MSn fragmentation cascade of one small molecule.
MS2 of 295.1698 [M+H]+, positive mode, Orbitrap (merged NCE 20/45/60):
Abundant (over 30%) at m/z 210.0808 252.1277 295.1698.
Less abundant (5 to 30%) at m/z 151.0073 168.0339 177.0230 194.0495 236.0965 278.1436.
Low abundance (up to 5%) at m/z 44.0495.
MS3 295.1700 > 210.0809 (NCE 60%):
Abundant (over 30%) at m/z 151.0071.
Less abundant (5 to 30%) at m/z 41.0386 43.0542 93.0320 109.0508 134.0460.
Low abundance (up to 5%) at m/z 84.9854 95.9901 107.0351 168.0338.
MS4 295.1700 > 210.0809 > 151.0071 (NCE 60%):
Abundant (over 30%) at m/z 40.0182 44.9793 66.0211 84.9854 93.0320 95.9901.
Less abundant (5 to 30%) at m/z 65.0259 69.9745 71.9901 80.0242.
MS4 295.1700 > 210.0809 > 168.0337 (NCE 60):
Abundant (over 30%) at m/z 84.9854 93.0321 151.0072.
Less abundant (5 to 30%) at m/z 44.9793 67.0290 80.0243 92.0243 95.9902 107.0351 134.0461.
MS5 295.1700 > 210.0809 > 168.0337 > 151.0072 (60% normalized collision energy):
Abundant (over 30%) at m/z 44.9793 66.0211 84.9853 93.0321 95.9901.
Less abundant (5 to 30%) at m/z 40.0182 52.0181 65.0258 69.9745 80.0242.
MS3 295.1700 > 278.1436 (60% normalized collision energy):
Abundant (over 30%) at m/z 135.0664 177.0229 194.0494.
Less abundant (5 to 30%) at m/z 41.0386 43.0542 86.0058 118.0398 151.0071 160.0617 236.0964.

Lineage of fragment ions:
C13H23N6S+ -(C5H11N)-> C8H12N5S+ -(C3H9N)-> C5H3N4S+
C13H23N6S+ -(C5H11N)-> C8H12N5S+ -(C3H6)-> C5H6N5S+ -(H3N)-> C5H3N4S+
C13H23N6S+ -(H3N)-> C13H20N5S+
1. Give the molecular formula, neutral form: C13H22N6S
2. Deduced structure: CCCNc1nc(SCCC)nc2c1cnn2CCN
